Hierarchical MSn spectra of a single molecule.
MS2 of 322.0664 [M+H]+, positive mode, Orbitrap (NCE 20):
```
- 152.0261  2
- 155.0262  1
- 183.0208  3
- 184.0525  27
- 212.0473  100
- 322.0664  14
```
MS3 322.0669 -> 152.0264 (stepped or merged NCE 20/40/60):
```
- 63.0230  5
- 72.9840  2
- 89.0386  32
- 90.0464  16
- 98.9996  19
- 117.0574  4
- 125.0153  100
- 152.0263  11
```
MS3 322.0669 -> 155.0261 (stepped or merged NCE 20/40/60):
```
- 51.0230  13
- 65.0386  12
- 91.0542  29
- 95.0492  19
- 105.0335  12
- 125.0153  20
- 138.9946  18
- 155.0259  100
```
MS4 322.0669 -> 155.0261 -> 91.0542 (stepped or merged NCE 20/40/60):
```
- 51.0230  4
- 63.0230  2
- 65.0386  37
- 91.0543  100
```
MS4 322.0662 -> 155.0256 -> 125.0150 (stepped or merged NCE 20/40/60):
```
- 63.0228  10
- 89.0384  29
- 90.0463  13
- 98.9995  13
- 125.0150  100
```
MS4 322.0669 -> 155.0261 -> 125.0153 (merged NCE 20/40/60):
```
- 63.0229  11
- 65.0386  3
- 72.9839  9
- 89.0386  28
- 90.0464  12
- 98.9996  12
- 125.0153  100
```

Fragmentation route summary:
C16H17ClNO2S+ -(C8H10O2S)-> C8H7ClN+
C16H17ClNO2S+ -(C8H9NOS)-> C8H8ClO+ -(CHClO)-> C7H7+
C16H17ClNO2S+ -(C8H9NOS)-> C8H8ClO+ -(CH2O)-> C7H6Cl+
C16H17ClNO2S+ -(C8H9NOS)-> C8H8ClO+ -(CH2O)-> C7H6Cl+
formula	C16H16ClNO2S
smiles	C1Cc2sccc2CN1C(C(=O)OC)c1ccccc1Cl
name	clopidogrel
